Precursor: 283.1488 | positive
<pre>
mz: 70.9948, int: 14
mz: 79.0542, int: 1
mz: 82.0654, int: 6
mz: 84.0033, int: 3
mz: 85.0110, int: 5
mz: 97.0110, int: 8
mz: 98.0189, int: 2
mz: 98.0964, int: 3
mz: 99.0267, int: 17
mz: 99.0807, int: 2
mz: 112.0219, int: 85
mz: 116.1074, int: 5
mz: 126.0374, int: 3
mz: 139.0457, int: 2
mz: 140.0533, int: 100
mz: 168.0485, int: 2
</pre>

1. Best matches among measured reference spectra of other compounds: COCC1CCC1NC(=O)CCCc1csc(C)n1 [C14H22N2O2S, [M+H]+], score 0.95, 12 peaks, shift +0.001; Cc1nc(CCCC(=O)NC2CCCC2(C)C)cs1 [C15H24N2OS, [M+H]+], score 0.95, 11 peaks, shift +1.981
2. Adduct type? [M+H]+
3. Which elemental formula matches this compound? C14H22N2O2S
4. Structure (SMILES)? Cc1nc(CCCC(=O)N2CCC(CCO)C2)cs1
5. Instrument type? Bruker timsTOF Pro 2
6. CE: 60 eV
